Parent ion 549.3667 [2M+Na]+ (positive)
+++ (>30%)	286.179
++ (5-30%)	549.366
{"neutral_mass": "263.1885", "formula": "C16H25NO2", "fragments": "286.179 C16H25NNaO2+", "instrument": "Bruker timsTOF Pro 2", "collision_energy": "20 eV", "ccs": "248.2"}
